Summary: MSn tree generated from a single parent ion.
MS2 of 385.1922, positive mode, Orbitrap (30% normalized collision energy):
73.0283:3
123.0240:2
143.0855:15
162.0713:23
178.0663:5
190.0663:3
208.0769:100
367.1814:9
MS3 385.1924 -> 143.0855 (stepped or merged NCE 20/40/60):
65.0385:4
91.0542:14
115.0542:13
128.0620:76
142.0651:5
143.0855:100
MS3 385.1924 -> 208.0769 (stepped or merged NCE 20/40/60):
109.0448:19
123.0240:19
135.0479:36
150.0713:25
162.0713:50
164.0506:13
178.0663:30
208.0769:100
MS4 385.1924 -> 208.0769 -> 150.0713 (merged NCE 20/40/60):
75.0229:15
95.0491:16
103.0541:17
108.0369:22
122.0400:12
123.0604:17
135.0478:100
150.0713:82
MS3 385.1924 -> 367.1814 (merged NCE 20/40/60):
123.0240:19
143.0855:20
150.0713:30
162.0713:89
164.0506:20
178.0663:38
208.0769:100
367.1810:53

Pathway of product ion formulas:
C22H26FN2O3+ -(C11H15FN2O3)-> C11H11+
C22H26FN2O3+ -(C11H15NO)-> C11H11FNO2+ -(C2H2O2)-> C9H9FN+
C22H26FN2O3+ -(H2O)-> C22H24FN2O2+
adduct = [M+H]+
formula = C22H25FN2O3
smiles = O=C(NCC1(C(O)c2ccccc2)CC1)c1cc(F)ccc1N1CCOCC1
